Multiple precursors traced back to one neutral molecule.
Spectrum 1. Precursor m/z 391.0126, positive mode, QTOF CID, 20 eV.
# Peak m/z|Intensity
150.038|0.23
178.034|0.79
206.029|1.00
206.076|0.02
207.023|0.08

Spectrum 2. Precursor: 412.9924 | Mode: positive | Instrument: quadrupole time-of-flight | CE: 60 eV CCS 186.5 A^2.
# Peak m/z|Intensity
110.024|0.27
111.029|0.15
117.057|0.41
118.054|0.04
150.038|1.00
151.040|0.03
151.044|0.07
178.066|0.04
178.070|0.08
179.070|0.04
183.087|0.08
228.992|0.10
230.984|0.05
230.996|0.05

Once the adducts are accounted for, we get 390.0053 from 391.0126 as [M+H]+, 390.0032 from 412.9924 as [M+Na]+.
- Which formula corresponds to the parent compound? C17H15BrN2O2S
- Which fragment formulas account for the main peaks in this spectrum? from the [M+H]+ precursor, 178.034 C9H8NOS+, 150.038 C8H8NS+
- Can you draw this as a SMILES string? Cc1ccc(NC(=O)CN2C(=O)CSc3ccccc32)c(Br)c1
